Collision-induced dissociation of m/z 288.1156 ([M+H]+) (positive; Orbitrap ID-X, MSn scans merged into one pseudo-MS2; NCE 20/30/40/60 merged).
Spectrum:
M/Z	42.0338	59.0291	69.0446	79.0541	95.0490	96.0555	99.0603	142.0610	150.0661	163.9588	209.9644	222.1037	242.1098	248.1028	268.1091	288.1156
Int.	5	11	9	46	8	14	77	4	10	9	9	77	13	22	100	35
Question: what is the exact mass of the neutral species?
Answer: 287.1081
Question: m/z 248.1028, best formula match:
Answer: C12H14N3O3+
Question: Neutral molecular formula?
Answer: C12H15F2N3O3
Question: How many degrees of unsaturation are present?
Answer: 6
Question: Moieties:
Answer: carboxylic acid, amide, pyrazole
Question: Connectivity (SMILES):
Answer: O=C(O)Cn1cc(NC(=O)C2CCC(F)(F)CC2)cn1
